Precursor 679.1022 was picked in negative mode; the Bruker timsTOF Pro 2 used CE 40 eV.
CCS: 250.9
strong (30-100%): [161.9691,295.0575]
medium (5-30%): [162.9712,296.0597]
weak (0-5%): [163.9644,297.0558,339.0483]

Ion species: [2M-H]-
Mass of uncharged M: 340.0551
Suggest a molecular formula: C14H16N2O4S2
Groups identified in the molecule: carboxylic acid, sulfonamide, pyridine, thiophene
Propose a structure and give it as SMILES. c1(C(C)(C)NS(=O)(=O)c2csc(C(=O)O)c2)ccc(C)nc1
